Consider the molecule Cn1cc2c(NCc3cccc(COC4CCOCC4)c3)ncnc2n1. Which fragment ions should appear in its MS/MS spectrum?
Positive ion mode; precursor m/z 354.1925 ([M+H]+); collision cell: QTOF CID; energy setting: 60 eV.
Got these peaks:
105.0704 100 C8H9+
77.0391 51 C6H5+
79.0547 51 C6H7+
103.0546 48 C8H7+
120.0813 8 C8H10N+
91.0547 6 C7H7+
133.0513 6 C6H5N4+
121.0656 6 C8H9O+
Collision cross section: 181.2
